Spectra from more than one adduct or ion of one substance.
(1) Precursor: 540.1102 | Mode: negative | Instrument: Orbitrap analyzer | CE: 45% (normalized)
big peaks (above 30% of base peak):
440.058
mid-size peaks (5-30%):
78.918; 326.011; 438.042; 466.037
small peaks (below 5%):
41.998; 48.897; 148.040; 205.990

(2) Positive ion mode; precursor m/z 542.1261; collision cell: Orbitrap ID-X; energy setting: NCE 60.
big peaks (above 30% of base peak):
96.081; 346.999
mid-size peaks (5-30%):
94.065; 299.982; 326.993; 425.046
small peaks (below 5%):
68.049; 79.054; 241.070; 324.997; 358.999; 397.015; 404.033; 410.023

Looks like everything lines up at 541.1175 from 540.1102 as [M-H]-; 541.1188 from 542.1261 as [M+H]+ neutral.
- Which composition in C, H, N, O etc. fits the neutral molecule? C27H26BrF2N3O2
- Annotated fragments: from the [M+H]+ precursor, 425.046 C22H16BrF2N2+, 346.999 C16H10BrF2N2+, 326.993 C16H9BrFN2+, 96.081 C6H10N+, 94.065 C6H8N+
- Write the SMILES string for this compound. CC(C)(C)OC(=O)N1CC2(CC2)CC1c1ncc(-c2ccc3c(c2)C(F)(F)c2cc(Br)ccc2-3)[nH]1
